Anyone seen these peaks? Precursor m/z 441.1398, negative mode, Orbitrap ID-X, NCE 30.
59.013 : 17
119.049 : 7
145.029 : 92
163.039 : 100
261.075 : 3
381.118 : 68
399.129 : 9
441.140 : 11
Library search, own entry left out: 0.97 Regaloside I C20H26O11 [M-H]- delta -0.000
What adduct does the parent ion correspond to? [M-H]-
Elemental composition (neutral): C20H26O11
List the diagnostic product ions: 163.039 = coumarate, 59.013 = acetate or sugar cross-ring ion
What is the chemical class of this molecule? Lipids and lipid-like molecules > Glycerolipids
Propose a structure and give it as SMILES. CC(=O)OCC(COC(=O)C=Cc1ccc(O)cc1)OC1OC(CO)C(O)C(O)C1O
What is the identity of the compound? Regaloside B
Reported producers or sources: Lilium regale, Lilium mackliniae, Lilium brownii, Lilium auratum
